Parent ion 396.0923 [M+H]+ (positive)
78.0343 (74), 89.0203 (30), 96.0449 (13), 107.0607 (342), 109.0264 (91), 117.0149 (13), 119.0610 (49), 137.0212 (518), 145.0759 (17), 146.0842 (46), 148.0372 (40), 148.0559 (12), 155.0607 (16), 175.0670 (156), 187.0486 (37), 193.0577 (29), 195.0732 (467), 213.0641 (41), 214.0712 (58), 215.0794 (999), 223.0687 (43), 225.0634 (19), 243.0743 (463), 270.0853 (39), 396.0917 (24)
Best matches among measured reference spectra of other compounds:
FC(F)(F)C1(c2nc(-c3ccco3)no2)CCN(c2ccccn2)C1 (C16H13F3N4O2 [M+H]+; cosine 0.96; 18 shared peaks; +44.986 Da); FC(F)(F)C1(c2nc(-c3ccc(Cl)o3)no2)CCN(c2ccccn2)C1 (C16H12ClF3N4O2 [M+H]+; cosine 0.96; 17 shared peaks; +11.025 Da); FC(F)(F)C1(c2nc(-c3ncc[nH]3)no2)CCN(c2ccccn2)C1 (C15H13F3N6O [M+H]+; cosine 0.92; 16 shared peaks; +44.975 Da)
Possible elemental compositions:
C16H12F3N5O4 (+2.2 ppm), C18H13N5O6 (-3.9 ppm), C19H17N5OS2 (-6.1 ppm), C15H20Cl2FN3O4 (+8.9 ppm); 171 CHNOPSFCl formulas within 10 ppm
Formula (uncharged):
C16H12F3N5O4
Give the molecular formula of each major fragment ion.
215.0794 C10H10F3N2+; 213.0641 C10H8F3N2+; 195.0732 C10H9F2N2+; 187.0486 C8H6F3N2+; 175.0670 C10H8FN2+; 109.0264 C4H4F3+; 107.0607 C6H7N2+; 78.0343 C5H4N+
Structure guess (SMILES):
O=[N+]([O-])c1ccc(-c2noc(C3(C(F)(F)F)CCN(c4ccccn4)C3)n2)o1
Which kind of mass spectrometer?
Bruker timsTOF Pro 2
Collision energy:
40 eV
Collision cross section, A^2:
177.9
